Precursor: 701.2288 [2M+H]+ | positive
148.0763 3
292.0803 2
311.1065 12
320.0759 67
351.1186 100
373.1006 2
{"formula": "C15H13F3N6O", "instrument": "Bruker timsTOF Pro 2", "collision_energy": "20/40/60 eV combined", "ccs": "233.6"}
